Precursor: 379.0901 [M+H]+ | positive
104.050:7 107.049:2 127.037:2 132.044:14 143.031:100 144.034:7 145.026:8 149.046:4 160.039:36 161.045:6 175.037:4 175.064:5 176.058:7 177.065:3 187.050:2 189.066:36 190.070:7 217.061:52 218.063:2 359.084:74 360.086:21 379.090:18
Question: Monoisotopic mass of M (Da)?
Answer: 378.0827
Question: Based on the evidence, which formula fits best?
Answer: C18H13F3N2O4
Question: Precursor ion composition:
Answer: C18H14F3N2O4+
Question: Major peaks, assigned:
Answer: 359.084 C18H13F2N2O4+, 189.066 C10H9N2O2+, 160.039 C9H6NO2+, 143.031 C7H5F2O+, 132.044 C8H6NO+
Question: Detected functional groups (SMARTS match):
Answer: amide; imide; benzene ring; trifluoromethyl
Question: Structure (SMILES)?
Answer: CN1C(=O)c2ccc(NC(=O)COc3ccc(C(F)(F)F)cc3)cc2C1=O
Question: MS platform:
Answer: Bruker timsTOF Pro 2
Question: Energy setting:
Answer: stepped 20/40/60 eV
Question: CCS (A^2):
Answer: 192.9
